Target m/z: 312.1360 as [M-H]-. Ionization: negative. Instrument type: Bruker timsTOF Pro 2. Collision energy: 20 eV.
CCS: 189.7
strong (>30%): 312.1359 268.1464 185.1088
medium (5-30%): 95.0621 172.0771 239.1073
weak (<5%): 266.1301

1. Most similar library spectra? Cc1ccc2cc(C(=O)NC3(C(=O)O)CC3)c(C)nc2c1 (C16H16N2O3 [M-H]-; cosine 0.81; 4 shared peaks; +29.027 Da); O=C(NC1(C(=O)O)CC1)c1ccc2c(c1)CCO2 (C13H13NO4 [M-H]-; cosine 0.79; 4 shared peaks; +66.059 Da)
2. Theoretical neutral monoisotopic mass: 313.1426
3. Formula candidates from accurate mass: C10H19N9OS (-0.2 ppm), C17H19N3O3 (+2.0 ppm), C13H23F3NO2P (+4.6 ppm), C8H24N7O2PS (-5.4 ppm); 35 CHNOPSFCl formulas within 10 ppm
4. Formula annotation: C17H19N3O3
5. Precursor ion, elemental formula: C17H18N3O3-
6. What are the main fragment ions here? 268.1464 C16H18N3O-, 185.1088 C12H13N2-, 95.0621 C5H7N2-
7. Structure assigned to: 1-{4-[(3,5-dimethyl-1H-pyrazol-1-yl)methyl]benzamido}cyclopropane-1-carboxylic acid
8. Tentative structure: Cc1cc(C)n(Cc2ccc(C(=O)NC3(C(=O)O)CC3)cc2)n1
